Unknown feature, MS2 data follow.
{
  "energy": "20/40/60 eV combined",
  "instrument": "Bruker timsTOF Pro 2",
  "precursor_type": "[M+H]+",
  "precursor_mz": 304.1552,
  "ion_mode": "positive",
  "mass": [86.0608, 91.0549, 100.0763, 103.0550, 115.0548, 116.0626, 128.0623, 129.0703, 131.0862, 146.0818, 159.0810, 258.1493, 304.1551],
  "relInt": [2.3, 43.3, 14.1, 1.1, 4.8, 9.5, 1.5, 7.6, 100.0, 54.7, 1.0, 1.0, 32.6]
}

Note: [M+H]+ assumed; M = 304.1552 - 1.0073 = 303.1479 Da.
23 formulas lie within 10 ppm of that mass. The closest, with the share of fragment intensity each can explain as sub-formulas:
C8H23FN5O4P +2.5 ppm, 77%
C17H21NO4 +2.9 ppm, 100%
C15H18FN5O -5.3 ppm, 77%
C11H22N5O3P +6.3 ppm, 94%
C10H18FN7O3 +7.9 ppm, 95%
The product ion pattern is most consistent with C17H21NO4 (mass error +2.9 ppm, RDBE 8).
Taking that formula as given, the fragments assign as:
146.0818 C6H12NO3+, loss of C11H10O
131.0862 C10H11+, loss of C7H11NO4
116.0626 C9H8+, loss of C8H14NO4
100.0763 C5H10NO+, loss of C12H12O3
91.0549 C7H7+, loss of C10H15NO4; benzyl/tropylium
Assign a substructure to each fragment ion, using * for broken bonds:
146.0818 *N1CCC(OC)(C(=O)O)C1
131.0862 *C1CCc2ccccc2C1
116.0626 *CCc1ccccc1C*
100.0763 *N1CCC(*)(OC)C1
What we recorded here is 3-methoxy-1-(1,2,3,4-tetrahydronaphthalene-2-carbonyl)pyrrolidine-3-carboxylic acid, with formula C17H21NO4 and SMILES COC1(C(=O)O)CCN(C(=O)C2CCc3ccccc3C2)C1.
